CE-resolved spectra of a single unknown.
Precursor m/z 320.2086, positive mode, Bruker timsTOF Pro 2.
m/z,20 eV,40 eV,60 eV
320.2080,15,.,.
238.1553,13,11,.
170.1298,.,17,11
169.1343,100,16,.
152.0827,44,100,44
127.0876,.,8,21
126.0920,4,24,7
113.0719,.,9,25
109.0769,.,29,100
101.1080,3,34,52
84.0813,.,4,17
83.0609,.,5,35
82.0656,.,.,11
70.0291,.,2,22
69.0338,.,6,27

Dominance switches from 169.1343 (C9H17N2O+) to 109.0769 (C6H9N2+) across the collision energy range.
What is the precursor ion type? [M+H]+. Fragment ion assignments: 238.1553 C12H20N3O2+, 170.1298 C8H16N3O+, 169.1343 C9H17N2O+, 152.0827 C7H10N3O+, 127.0876 C6H11N2O+, 126.0920 C7H12NO+, 113.0719 C5H9N2O+, 109.0769 C6H9N2+. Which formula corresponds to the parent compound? C16H25N5O2. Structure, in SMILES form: Cc1cnn(CCNC(=O)N2CCCN(C(=O)C3CC3)CC2)c1. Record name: 4-cyclopropanecarbonyl-N-[2-(4-methyl-1H-pyrazol-1-yl)ethyl]-1,4-diazepane-1-carboxamide.
